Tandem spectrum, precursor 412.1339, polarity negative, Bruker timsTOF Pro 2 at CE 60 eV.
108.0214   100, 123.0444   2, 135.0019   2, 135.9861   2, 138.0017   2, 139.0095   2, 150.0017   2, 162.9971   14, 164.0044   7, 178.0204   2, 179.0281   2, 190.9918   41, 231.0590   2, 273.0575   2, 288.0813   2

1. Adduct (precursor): [M-H]-
2. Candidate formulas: C21H23N3O4S (+0.6 ppm), C13H19N9O7 (+1.0 ppm), C14H29ClN5O3PS (-1.3 ppm), C14H20FN9O3S (+4.3 ppm), C18H33Cl2NOS2 (+7.5 ppm); 159 CHNOPSFCl formulas within 10 ppm
3. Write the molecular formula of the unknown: C21H23N3O4S
4. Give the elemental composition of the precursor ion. C21H22N3O4S-
5. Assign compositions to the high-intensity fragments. 190.9918 C8H3N2O2S-; 162.9971 C7H3N2OS-
6. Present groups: methoxy, urea, benzene ring, piperidine, thiazole
7. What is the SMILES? COc1ccc(OC2CCN(C(=O)Nc3nc4c(OC)cccc4s3)CC2)cc1
8. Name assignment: N-(4-methoxy-1,3-benzothiazol-2-yl)-4-(4-methoxyphenoxy)piperidine-1-carboxamide
